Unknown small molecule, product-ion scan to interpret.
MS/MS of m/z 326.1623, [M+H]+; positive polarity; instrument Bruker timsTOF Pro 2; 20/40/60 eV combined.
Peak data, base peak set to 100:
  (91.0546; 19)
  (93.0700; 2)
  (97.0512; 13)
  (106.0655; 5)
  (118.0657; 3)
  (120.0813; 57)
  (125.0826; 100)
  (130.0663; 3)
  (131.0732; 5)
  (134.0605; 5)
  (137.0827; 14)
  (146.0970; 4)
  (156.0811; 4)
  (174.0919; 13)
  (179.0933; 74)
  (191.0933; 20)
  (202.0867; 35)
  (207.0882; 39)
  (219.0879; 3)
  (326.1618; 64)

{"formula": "C17H19N5O2", "name": "1-(3-methylphenyl)-4-{4H,5H,6H,7H-[1,2,4]triazolo[1,5-a]pyrimidine-4-carbonyl}pyrrolidin-2-one", "smiles": "Cc1cccc(N2CC(C(=O)N3CCCn4ncnc43)CC2=O)c1"}
